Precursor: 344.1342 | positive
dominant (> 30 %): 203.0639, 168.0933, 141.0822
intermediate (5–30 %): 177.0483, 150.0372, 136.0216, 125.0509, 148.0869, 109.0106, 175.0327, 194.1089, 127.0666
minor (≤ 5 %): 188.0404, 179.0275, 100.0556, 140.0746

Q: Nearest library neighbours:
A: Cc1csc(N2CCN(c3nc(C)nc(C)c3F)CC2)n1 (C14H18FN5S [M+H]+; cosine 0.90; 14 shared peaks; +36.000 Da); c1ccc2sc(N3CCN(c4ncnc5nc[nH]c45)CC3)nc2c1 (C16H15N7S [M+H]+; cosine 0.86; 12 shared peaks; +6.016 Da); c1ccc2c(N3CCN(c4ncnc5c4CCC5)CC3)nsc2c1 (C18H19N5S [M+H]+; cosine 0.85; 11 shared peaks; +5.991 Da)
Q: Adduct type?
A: [M+H]+
Q: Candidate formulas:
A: C17H18FN5S (+0.7 ppm), C16H25NO3S2 (-1.9 ppm), C12H22FNO9 (-2.7 ppm), C15H25Cl2F2NO (-3.5 ppm), C16H22FNO4S (+4.6 ppm); 26 CHNOPSFCl formulas within 5 ppm
Q: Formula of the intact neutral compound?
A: C17H18FN5S
Q: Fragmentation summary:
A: 203.0639 C11H11N2S+, 177.0483 C9H9N2S+, 168.0933 C8H11FN3+, 136.0216 C7H6NS+, 125.0509 C6H6FN2+
Q: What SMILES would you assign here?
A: Cc1nc(C)c(F)c(N2CCN(c3nc4ccccc4s3)CC2)n1
Q: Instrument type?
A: Orbitrap ID-X
Q: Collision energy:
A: 60% (normalized)
